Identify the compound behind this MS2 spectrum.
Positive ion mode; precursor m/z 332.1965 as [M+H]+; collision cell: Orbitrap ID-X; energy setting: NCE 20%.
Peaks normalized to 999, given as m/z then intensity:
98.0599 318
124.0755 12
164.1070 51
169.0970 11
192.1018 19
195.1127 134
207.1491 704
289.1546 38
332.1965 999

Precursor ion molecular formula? C18H26N3O3+. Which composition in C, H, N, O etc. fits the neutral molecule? C18H25N3O3. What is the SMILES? c1ccc(OCC)c(N2CCN(C(=O)C3CCCC(=O)N3)CC2)c1.
